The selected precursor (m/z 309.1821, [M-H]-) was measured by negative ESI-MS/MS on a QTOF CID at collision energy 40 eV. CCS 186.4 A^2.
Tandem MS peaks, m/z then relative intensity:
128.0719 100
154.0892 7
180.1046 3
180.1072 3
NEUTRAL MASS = 310.1893
PRECURSOR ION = C16H25N2O4-
FRAGMENTS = 154.0892 C8H12NO2-; 128.0719 C6H10NO2-
FORMULA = C16H26N2O4
RDBE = 5
GROUPS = carboxylic acid, amide, tertiary amine
SMILES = O=C(O)CN(CC1CC1)C1CC(NC(=O)C2CCCOC2)C1
